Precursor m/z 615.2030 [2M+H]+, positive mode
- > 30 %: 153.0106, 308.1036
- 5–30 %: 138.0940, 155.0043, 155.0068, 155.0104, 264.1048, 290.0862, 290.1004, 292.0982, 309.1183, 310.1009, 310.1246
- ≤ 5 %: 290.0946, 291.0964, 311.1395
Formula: C16H18ClNO3
Precursor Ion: C32H37Cl2N2O6+
Fragments: 308.1036 C16H19ClNO3+; 290.0946 C16H17ClNO2+; 153.0106 C8H6ClO+
Smiles: Cc1cc(Cl)ccc1C(=O)N1CCC2(CC1)CC2C(=O)O
Name: 6-(4-chloro-2-methylbenzoyl)-6-azaspiro[2.5]octane-1-carboxylic acid
Instrument: Bruker timsTOF Pro 2
Collision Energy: 40 eV
